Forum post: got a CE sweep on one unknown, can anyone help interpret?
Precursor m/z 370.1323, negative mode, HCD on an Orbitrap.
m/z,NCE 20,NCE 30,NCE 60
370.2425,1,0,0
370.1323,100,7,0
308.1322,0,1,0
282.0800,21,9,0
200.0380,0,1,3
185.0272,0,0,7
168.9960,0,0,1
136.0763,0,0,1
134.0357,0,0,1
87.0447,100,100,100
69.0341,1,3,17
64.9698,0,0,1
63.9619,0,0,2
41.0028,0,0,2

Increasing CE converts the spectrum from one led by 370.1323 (C17H24NO6S-) to one led by 87.0447 (C4H7O2-).
1. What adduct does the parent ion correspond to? [M-H]-
2. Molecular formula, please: C17H25NO6S
3. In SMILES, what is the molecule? C(C)(C)(C(=O)O)C1(O)CCN(S(=O)(=O)c2cccc(COC)c2)CC1
